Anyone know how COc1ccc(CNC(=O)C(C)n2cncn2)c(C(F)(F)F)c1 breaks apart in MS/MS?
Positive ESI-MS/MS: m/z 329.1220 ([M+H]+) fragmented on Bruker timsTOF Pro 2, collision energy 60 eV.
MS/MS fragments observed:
{"masses": [91.055,109.046,139.056,141.052,145.027,146.035,159.042,189.053], "heights": [5,8,7,12,5,5,6,100]}
Ion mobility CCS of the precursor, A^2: 176.9
